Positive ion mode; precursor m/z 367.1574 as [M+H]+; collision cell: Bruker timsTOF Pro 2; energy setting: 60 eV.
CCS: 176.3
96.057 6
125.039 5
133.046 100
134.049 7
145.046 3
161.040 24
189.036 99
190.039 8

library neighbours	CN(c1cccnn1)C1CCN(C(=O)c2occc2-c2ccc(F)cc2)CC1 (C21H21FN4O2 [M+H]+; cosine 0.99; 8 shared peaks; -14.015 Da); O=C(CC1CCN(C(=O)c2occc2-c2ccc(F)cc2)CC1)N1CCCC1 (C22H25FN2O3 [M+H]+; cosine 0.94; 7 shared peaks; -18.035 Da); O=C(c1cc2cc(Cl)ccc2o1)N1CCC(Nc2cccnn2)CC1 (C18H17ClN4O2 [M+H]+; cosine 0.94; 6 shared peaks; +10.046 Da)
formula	C20H19FN4O2
groups	amide, benzene ring, piperidine, furan, aryl fluoride
smiles	C1CN(C(=O)c2occc2-c2ccc(F)cc2)CCC1Nc1cccnn1
